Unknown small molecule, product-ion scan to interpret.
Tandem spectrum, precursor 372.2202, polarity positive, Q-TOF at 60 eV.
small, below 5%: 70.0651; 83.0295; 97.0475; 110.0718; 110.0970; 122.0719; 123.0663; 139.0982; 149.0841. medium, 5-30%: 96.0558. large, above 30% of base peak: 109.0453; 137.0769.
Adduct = [M+H]+
Formula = C20H26FN5O
Smiles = CN(Cc1nccc(N)n1)C1CCN(C(=O)C(C)(C)c2cccc(F)c2)C1
